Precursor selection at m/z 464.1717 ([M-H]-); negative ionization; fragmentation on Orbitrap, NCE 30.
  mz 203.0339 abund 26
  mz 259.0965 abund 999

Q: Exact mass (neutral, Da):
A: 465.1788
Q: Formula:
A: C26H27NO7
Q: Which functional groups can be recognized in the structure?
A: carboxylic acid, amide, benzene ring
Q: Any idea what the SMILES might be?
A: Cc1cc(=O)oc2c3c(cc(OCC(=O)NC(Cc4ccccc4)C(=O)O)c12)OC(C)(C)CC3
